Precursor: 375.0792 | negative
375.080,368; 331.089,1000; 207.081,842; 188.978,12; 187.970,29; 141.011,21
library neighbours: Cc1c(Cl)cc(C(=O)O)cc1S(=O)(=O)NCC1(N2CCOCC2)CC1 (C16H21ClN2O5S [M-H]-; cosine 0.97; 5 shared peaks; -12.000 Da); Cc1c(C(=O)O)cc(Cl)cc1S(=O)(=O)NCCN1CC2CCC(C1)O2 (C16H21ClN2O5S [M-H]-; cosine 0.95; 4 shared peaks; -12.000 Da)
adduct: [M-H]-
formula: C15H21ClN2O5S
smiles: Cc1c(C(=O)O)cc(Cl)cc1S(=O)(=O)NC(C)CN1CCOCC1
instrument: Bruker timsTOF Pro 2
collision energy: 20 eV
ccs: 179.7
